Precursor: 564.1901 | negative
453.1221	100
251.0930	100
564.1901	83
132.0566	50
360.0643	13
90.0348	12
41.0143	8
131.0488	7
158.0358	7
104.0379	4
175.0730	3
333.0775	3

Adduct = [M-H]-
Neutral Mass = 565.1993
Candidate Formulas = C17H33F2N7O10S (-0.7 ppm), C31H28ClN7O2 (-3.4 ppm), C33H34Cl2FNO2 (+4.1 ppm), C19H30F6N7O4P (-4.8 ppm); 259 CHNOPSFCl formulas within 5 ppm
Formula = C31H28ClN7O2
Precursor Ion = C31H27ClN7O2-
Smiles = CN(C)CC=CC(=O)Nc1ccc(C(=O)Nc2cccc(Nc3ncc(Cl)c(-c4c[nH]c5ccccc45)n3)c2)cc1
Name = THZ1
Instrument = Orbitrap ID-X, MSn scans merged into one pseudo-MS2
Collision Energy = merged NCE 20/40/45/60
